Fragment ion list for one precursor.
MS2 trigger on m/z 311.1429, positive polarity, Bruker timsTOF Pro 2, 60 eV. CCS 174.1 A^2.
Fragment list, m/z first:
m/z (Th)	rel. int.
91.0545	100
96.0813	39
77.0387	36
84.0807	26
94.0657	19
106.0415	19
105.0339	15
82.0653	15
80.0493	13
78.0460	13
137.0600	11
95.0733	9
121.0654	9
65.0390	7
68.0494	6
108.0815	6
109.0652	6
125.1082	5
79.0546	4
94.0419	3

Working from [M+H]+: M = 311.1429 - 1.0073 = 310.1356 Da.
Of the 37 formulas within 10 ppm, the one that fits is C15H22N2O3S (+1.6 ppm, RDBE 6).
Interpretation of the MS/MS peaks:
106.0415 C7H6O+, loss of C8H17N2O2S
105.0339 C7H5O+, loss of C8H18N2O2S
96.0813 C6H10N+, loss of C9H13NO3S
94.0657 C6H8N+, loss of C9H15NO3S
91.0545 C7H7+, loss of C8H16N2O3S
84.0807 C5H10N+, loss of C10H13NO3S; tetrahydropyridinium (piperidine type)
82.0653 C5H8N+, loss of C10H15NO3S
80.0493 C5H6N+, loss of C10H17NO3S
77.0387 C6H5+, loss of C9H18N2O3S; phenyl
Putative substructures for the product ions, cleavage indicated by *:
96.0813 *CCC1CNCC1*
94.0657 *CCC1CNCC1*
91.0545 *c1ccc(*)c(C)c1
84.0807 *CC1CNCC1*
What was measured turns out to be COc1ccc(S(=O)(=O)N2CCCC3CNCC32)cc1C, i.e. C15H22N2O3S.
